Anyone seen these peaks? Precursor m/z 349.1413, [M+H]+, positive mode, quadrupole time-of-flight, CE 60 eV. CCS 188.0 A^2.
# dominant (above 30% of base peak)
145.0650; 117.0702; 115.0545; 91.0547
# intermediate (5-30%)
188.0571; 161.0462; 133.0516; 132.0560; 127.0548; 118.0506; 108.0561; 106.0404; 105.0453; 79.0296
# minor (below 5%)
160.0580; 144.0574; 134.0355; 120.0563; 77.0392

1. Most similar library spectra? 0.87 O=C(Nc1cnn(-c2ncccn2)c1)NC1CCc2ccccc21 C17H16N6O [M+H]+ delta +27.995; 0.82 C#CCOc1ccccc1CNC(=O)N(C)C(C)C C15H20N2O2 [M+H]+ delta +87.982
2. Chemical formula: C18H16N6O2
3. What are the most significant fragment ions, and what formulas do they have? 145.0650 C10H9O+, 117.0702 C9H9+, 115.0545 C9H7+
4. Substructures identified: urea; benzene ring; furan; pyrazole; pyrimidine
5. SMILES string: CC(NC(=O)Nc1cnn(-c2ncccn2)c1)c1cc2ccccc2o1
